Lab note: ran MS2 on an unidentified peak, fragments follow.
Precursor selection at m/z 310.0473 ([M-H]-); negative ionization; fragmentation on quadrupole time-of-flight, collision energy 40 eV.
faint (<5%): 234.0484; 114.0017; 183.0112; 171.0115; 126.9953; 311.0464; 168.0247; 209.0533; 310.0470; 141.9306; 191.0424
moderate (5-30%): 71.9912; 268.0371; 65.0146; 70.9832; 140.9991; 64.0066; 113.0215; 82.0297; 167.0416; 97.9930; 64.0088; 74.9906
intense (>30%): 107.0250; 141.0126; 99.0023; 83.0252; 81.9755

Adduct [M-H]- -> M = 310.0473 + 1.0073 = 311.0546 Da
Formula: C13H11F2N3O2S, +1.8 ppm, RDBE 9 (one of 64 candidates at 10 ppm).
Taking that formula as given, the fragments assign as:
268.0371 C11H8F2N3OS-, loss of ketene (C2H2O)
183.0112 C6H5N3O2S-, loss of C7H5F2
141.0126 C5H5N2OS-, loss of C8H5F2NO
114.0017 C4H4NOS-, loss of C9H6F2N2O
113.0215 C6H3F2-, loss of C7H7N3O2S
99.0023 C3H3N2S-, loss of C10H7F2NO2
81.9755 C3NS-, loss of C10H10F2N2O2
The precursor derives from N-[(3,5-difluorophenyl)methyl]-2-acetamido-1,3-thiazole-4-carboxamide (C13H11F2N3O2S), SMILES CC(=O)Nc1nc(C(=O)NCc2cc(F)cc(F)c2)cs1.
